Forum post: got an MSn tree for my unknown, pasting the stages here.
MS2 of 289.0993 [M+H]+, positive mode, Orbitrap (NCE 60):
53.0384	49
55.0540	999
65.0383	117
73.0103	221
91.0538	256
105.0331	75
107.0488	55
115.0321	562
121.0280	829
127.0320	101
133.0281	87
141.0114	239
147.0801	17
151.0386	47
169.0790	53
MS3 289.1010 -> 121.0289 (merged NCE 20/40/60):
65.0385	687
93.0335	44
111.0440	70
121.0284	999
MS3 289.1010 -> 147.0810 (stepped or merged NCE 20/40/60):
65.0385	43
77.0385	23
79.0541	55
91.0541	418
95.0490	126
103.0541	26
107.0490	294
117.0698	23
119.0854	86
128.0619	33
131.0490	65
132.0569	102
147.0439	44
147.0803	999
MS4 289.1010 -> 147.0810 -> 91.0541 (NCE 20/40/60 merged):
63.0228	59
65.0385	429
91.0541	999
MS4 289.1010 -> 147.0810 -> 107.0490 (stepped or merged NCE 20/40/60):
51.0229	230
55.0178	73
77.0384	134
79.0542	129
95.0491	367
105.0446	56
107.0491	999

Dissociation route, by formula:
C15H17N2O2S+ -(C8H12N2S)-> C7H5O2+
C15H17N2O2S+ -(C5H6N2OS)-> C10H11O+ -(C3H4O)-> C7H7+
C15H17N2O2S+ -(C5H6N2OS)-> C10H11O+ -(C3H4)-> C7H7O+
- Formula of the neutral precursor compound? C15H16N2O2S
- Candidate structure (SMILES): Cc1cnc(NC(=O)c2ccccc2OCC2CC2)s1
